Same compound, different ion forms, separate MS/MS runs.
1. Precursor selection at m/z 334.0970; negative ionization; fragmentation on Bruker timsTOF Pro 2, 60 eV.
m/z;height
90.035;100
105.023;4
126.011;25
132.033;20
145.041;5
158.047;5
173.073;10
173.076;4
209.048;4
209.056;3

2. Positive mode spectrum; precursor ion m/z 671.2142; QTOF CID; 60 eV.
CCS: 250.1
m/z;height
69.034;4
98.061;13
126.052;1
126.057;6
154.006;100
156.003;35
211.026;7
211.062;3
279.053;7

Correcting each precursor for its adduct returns 335.1043 from 334.0970 as [M-H]-, 335.1035 from 671.2142 as [2M+H]+.
formula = C16H18ClN3O3
fragments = from the [M-H]- precursor, 209.048 C10H10ClN2O-; 173.073 C10H9N2O-; 145.041 C8H5N2O-; 126.011 C6H5ClN-; 90.035 C6H4N-
smiles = O=C(CNC(=O)C1CC1)Nc1ccc(C(=O)NC2CC2)c(Cl)c1
